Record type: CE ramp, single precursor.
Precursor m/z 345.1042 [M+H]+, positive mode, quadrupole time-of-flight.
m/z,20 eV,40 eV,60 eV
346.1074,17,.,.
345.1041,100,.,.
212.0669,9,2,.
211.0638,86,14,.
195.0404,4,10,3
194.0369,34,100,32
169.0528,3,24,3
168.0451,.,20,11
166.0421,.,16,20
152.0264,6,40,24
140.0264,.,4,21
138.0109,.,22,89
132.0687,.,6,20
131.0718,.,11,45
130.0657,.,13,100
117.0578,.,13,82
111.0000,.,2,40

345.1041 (C15H22ClN2O3S+) is most intense at low collision energy but is overtaken by 130.0657 (C9H8N+) at high collision energy.
formula: C15H21ClN2O3S
smiles: CC(C)(C)CS(=O)(=O)NC1CC(=O)N(c2ccccc2Cl)C1
